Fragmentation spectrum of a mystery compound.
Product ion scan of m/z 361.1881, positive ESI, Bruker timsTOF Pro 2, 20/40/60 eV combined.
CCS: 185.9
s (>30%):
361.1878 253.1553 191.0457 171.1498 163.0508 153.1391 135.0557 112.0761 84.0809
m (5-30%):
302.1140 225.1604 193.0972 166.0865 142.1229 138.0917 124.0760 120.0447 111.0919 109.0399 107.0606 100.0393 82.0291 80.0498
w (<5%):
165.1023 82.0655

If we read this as [M+H]+, the neutral should be 361.1881 - 1.0073 = 360.1808 Da.
Filtering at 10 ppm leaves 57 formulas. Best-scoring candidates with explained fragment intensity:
C11H24N10O2S +1.1 ppm, 100%
C18H24N4O4 +3.0 ppm, 100%
C12H25N8O3P +5.8 ppm, 93%
Parsimony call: C18H24N4O4 (+3.0 ppm, RDBE 9) beats C11H24N10O2S, which covers the fragments equally but needs more heteroatom kinds.
Identify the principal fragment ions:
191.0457 C9H7N2O3+, loss of C9H18N2O
171.1498 C9H19N2O+, loss of C9H6N2O3
163.0508 C8H7N2O2+, loss of C10H18N2O2
153.1391 C9H17N2+, loss of C9H8N2O4
135.0557 C7H7N2O+, loss of C11H18N2O3
120.0447 C7H6NO+, loss of C11H19N3O3
112.0761 C6H10NO+, loss of C12H15N3O3
107.0606 C6H7N2+, loss of C12H18N2O4
84.0809 C5H10N+, loss of C13H15N3O4; tetrahydropyridinium (piperidine type)
Here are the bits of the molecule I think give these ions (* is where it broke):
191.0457 *C(=O)CCc1nc(-c2ccoc2)no1
171.1498 *N1CCCC(C(=O)NCCC)C1
163.0508 *CCc1nc(-c2ccoc2)no1
84.0809 *C1CCCN(*)C1
The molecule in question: 1-{3-[3-(furan-3-yl)-1,2,4-oxadiazol-5-yl]propanoyl}-N-propylpiperidine-3-carboxamide (C18H24N4O4), SMILES CCCNC(=O)C1CCCN(C(=O)CCc2nc(-c3ccoc3)no2)C1.
